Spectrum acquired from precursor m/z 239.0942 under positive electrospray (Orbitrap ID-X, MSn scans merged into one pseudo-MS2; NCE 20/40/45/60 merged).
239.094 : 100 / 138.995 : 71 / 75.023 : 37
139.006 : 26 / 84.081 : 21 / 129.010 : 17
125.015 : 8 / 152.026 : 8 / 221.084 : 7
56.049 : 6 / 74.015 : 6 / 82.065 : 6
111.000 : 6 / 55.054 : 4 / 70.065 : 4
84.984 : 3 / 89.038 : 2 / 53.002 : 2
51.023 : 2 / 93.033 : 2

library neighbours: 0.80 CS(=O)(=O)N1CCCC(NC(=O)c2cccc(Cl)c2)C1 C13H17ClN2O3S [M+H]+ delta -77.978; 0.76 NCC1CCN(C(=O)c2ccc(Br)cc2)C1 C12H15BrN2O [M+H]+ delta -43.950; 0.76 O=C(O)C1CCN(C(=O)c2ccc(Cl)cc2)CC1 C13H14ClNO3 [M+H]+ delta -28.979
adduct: [M+H]+
candidate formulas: C11H15N2O2P (-0.8 ppm), C10H11FN4O2 (+1.3 ppm), C12H15ClN2O (-1.5 ppm), C10H19FOS2 (+3.3 ppm), C5H12ClFN8 (+4.9 ppm); 7 CHNOPSFCl formulas within 5 ppm
formula: C12H15ClN2O
fragments: 221.084 C12H14ClN2+, 152.026 C8H7ClN+, 138.995 C7H4ClO+, 125.015 C7H6Cl+, 84.081 C5H10N+, 75.023 C6H3+, 74.015 C6H2+, 56.049 C3H6N+
diagnostic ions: 125.015 = chlorobenzyl; 70.065 = pyrrolinium (proline/pyrrolidine immonium)
smiles: O=C(NCC1CCNC1)c1cccc(Cl)c1
